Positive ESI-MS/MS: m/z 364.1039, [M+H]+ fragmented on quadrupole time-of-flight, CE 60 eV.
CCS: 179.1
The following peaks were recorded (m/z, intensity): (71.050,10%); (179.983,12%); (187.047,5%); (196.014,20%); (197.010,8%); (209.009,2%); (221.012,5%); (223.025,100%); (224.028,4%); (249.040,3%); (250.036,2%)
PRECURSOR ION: C15H18ClF3N3O2+
FRAGMENTS: 249.040 C10H9ClF3N2+; 223.025 C8H7ClF3N2+; 187.047 C8H6F3N2+; 179.983 C6H2ClF3N+; 71.050 C4H7O+
FORMULA: C15H17ClF3N3O2
GROUPS: amide; aniline nitrogen; pyridine; piperazine; trifluoromethyl; aryl chloride
SMILES: O=C(C1CCCO1)N1CCN(c2ncc(C(F)(F)F)cc2Cl)CC1
